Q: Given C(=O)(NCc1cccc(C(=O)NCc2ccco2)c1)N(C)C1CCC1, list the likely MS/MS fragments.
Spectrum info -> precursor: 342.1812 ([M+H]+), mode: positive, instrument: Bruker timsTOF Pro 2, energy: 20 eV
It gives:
81.0342 = 74; 84.0818 = 9; 86.0972 = 46; 112.0762 = 6; 160.0399 = 6
191.0824 = 37; 220.1087 = 8; 245.1294 = 100; 260.1408 = 6; 263.1396 = 5
288.1353 = 14; 342.1825 = 16
